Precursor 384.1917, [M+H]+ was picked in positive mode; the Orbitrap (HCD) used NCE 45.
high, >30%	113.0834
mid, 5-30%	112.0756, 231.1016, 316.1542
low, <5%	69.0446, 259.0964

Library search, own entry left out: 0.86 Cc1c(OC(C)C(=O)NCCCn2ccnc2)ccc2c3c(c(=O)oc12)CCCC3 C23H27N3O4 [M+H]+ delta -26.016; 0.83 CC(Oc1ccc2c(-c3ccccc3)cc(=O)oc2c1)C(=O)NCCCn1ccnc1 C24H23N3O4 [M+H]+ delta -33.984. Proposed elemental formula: C21H25N3O4. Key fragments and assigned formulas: 316.1542 C18H22NO4+, 259.0964 C15H15O4+, 231.1016 C14H15O3+, 113.0834 C6H11NO+, 112.0756 C6H10NO+. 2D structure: CCCc1cc(=O)oc2cc(OC(C)C(=O)NCCCn3ccnc3)ccc12.
